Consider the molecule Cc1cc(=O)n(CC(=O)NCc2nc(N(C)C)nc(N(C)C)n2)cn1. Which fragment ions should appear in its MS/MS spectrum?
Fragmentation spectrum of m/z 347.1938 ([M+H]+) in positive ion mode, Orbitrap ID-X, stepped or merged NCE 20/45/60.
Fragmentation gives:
peak_mz   height    Ion
=============================
347.194   1.00      C15H23N8O2+
151.050   0.58      C7H7N2O2+
55.018    0.41      C3H3O+
197.151   0.37      C8H17N6+
141.066   0.29
123.055   0.14      C6H7N2O+
110.071   0.09      C5H8N3+
111.055   0.09      C5H7N2O+
168.125   0.08      C7H14N5+
329.184   0.07      C15H21N8O+
95.060    0.04      C5H7N2+
71.060    0.04
181.132   0.03
264.157   0.02
